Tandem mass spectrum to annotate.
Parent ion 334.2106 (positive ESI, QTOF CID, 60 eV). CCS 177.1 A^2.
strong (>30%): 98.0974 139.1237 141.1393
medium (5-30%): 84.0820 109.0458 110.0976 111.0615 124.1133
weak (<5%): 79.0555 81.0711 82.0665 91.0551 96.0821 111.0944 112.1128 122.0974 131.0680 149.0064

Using [M+H]+, the arithmetic 334.2106 - 1.0073 gives 333.2033 Da for M.
At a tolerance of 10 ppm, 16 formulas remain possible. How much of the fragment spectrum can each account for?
C11H24FN9O2 -1.1 ppm, 99%
C16H26F3N3O +1.6 ppm, 99%
C14H23N9O +2.3 ppm, 95%
C19H25F2N3 +5.0 ppm, 99%
C16H29F2N3S -5.1 ppm, 99%
Coverage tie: C16H26F3N3O and C19H25F2N3. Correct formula C16H26F3N3O, mass error +1.6 ppm, RDBE 4.
How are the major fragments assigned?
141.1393 C8H17N2+, loss of C8H10F3NO
139.1237 C8H15N2+, loss of C8H12F3NO
124.1133 C8H14N+, loss of C8H13F3N2O
110.0976 C7H12N+, loss of C9H15F3N2O
98.0974 C6H12N+, loss of C10H15F3N2O
96.0821 C6H10N+, loss of C10H17F3N2O
84.0820 C5H10N+, loss of C11H17F3N2O; tetrahydropyridinium (piperidine type)
Candidate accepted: O=C(NC(C1CCCC1)C(F)(F)F)N1CCN2CCCCC2C1, C16H26F3N3O.
